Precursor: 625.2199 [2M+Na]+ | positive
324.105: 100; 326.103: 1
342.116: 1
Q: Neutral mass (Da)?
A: 301.1148
Q: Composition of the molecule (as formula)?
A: C14H20FNO3S
Q: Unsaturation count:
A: 5
Q: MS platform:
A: Bruker timsTOF Pro 2
Q: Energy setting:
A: 20 eV
Q: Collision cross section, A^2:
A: 250.0
